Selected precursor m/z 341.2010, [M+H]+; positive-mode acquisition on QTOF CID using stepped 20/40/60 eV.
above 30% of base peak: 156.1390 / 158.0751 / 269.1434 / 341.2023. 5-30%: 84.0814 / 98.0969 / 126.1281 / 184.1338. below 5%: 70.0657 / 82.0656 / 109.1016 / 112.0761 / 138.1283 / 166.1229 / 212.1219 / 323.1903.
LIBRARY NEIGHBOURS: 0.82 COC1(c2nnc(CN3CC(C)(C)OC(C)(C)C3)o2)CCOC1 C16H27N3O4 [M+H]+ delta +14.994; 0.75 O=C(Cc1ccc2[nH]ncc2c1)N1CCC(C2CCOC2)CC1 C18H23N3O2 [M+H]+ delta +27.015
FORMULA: C16H28N4O2S
SMILES: CC1(C)CN(CC(=O)Nc2nnc(C(C)(C)C)s2)CC(C)(C)O1
NAME: N-(5-tert-butyl-1,3,4-thiadiazol-2-yl)-2-(2,2,6,6-tetramethylmorpholin-4-yl)acetamide
